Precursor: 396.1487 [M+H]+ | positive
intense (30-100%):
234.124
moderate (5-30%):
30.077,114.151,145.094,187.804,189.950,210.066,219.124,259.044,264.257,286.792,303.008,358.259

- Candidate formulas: C20H21N5O2S (-0.4 ppm), C10H26ClN5O9 (-1.2 ppm), C17H25N5O2S2 (-9.0 ppm); 129 CHNOPSFCl formulas within 10 ppm
- State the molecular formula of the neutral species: C20H21N5O2S
- Structure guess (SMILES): CC(C)C(Sc1nnc(-c2ccccc2)n1-c1ccccc1)C(=O)NC(N)=O
- Instrument: Bruker timsTOF Pro 2
- Energy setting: 60 eV
- CCS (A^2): 254.1
